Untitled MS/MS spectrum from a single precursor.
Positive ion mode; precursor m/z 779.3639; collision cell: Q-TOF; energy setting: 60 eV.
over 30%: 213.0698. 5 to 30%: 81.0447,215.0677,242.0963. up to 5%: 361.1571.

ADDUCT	[2M+H]+
FORMULA	C20H27N3O3S
SMILES	CC1(n2cc(CNCC3CCOC3c3ccccc3)cn2)CCS(=O)(=O)C1
